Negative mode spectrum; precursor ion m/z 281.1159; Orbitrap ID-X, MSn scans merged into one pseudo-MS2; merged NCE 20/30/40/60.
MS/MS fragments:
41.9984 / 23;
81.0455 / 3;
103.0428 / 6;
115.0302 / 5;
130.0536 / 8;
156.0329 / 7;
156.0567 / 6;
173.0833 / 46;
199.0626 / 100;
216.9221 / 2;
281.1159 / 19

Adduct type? [M-H]-
Neutral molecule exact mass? 282.1229
Molecular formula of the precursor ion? C14H13N6O-
Product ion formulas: 199.0626 C10H7N4O-, 173.0833 C9H9N4-, 156.0567 C9H6N3-, 103.0428 C7H5N-, 41.9984 CNO-
Give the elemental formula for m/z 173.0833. C9H9N4-
Neutral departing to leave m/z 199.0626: C4H6N2
What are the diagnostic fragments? 41.9984 = cyanate
What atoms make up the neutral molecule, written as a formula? C14H14N6O
RDBE: 11
Which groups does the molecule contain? amide; benzene ring; pyrazole
Compound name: 1-methyl-N-[3-(5-methyl-1H-1,2,4-triazol-3-yl)phenyl]-1H-pyrazole-4-carboxamide
Candidate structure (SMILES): n1(C)cc(C(=O)Nc2cccc(-c3n[nH]c(C)n3)c2)cn1
